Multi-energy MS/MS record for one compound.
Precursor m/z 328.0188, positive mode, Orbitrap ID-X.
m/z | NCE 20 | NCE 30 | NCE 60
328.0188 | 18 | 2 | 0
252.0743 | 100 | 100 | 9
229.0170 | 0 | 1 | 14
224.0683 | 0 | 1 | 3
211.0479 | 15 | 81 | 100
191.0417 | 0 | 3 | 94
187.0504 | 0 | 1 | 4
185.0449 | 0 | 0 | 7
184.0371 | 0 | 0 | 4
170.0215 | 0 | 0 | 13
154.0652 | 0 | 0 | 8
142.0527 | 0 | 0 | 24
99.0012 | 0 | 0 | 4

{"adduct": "[M+H]+", "fragments": "229.0170 C10H6F3NS+", "formula": "C13H8F3N3S2", "smiles": "Cc1nnc(Sc2ccnc3cc(C(F)(F)F)ccc23)s1"}
